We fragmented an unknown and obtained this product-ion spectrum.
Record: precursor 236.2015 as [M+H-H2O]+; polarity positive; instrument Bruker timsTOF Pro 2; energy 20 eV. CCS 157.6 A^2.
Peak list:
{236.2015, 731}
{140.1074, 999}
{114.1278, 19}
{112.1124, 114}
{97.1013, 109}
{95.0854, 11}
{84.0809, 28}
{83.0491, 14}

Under [M+H-H2O]+, neutral M equals 236.2015 + 17.0033 = 253.2048 Da.
How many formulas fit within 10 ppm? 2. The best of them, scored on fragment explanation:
C15H27NO2 +2.4 ppm, 100%
C8H24FN7O +8.5 ppm, 98%
Result: C15H27NO2 (+2.4 ppm, RDBE 3). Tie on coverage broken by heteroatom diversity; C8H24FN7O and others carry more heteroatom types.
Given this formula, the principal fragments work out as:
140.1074 C8H14NO+, loss of C7H12
112.1124 C7H14N+, loss of C8H12O
97.1013 C7H13+, loss of C8H13NO
For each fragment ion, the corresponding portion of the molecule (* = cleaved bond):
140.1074 *C(=O)N1CC(C)CC1CC
112.1124 *N1CC(C)CC1CC
Answer: C15H27NO2, CCC1CC(C)CN1C(=O)CC1(O)CCCCC1
